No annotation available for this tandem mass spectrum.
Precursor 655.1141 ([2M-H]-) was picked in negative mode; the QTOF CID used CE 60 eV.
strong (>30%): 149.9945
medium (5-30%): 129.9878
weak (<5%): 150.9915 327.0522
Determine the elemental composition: C13H11F3N4OS. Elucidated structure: O=C(Nc1nnc(C(F)F)s1)NC1CC1c1ccc(F)cc1.
